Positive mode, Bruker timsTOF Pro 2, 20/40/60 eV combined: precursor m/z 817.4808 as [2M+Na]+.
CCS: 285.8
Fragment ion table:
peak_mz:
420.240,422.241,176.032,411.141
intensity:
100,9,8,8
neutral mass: 397.2478
formula: C22H31N5O2
